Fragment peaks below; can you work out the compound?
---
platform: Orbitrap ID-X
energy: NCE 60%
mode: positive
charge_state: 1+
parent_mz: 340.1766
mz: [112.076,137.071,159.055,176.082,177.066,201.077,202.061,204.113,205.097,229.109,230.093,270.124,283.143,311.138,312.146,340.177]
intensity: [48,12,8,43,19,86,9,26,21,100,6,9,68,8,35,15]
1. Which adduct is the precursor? [M+H]+
2. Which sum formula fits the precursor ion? C18H22N5O2+
3. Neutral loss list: C2H4 (ethylene) to 312.146
4. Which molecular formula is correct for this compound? C18H21N5O2
5. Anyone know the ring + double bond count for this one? 11
6. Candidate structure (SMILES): CCOc1ccc2nc(Nc3nc(=O)c(CC)c(C)[nH]3)nc(C)c2c1
